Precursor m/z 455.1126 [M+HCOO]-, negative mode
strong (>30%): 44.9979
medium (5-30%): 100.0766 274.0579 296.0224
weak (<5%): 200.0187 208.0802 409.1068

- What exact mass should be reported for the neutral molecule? 410.1134
- Formula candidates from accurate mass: C13H21Cl2FN8O2 (-1.1 ppm), C20H27O3PS2 (+1.2 ppm), C19H23FN2O3S2 (+2.4 ppm), C16H19ClF4N4O2 (+2.8 ppm), C16H27ClF4OS2 (+3.9 ppm); 113 CHNOPSFCl formulas within 5 ppm
- State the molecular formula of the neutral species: C19H23FN2O3S2
- SMILES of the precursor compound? CC(C)(C)C(=O)NCCc1ccc(S(=O)(=O)N2CCc3cc(F)ccc32)s1
- Which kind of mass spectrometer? Orbitrap ID-X
- Collision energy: NCE 20
